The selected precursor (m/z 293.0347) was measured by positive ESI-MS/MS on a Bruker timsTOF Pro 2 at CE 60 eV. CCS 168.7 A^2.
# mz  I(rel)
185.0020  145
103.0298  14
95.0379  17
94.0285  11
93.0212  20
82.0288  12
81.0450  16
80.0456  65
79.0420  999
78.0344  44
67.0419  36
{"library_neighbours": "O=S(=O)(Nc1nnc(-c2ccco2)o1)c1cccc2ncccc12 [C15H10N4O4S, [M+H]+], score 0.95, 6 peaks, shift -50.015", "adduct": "[M+H]+", "candidate_formulas": "C11H8N4O4S (+2.7 ppm), C10H10ClF5O2 (-5.2 ppm), C14H10FO4P (-9.1 ppm), C15H10ClFO3 (-9.7 ppm); 67 CHNOPSFCl formulas within 10 ppm", "formula": "C11H8N4O4S", "fragments": "79.0420 C5H5N+; 78.0344 C5H4N+", "smiles": "O=S(=O)(Nc1nnc(-c2ccco2)o1)c1cccnc1"}
